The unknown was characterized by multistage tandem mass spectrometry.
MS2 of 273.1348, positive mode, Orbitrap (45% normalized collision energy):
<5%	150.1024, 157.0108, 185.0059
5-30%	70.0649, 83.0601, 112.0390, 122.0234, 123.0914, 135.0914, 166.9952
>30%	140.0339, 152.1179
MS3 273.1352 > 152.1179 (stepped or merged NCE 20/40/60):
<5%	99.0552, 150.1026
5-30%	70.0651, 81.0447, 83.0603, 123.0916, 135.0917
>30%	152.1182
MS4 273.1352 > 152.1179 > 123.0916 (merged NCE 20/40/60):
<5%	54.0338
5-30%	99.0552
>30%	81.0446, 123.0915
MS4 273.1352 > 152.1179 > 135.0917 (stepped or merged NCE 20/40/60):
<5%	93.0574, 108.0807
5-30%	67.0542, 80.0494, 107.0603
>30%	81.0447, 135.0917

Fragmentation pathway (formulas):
C14H17N4O2+ -(C6H3NO2)-> C8H14N3+ -(CH3N)-> C7H11N2+
C14H17N4O2+ -(C6H3NO2)-> C8H14N3+ -(H3N)-> C8H11N2+
adduct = [M+H]+
formula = C14H16N4O2
smiles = O=C(c1ccc[nH]c1=O)N1CCCC(c2ccn[nH]2)C1
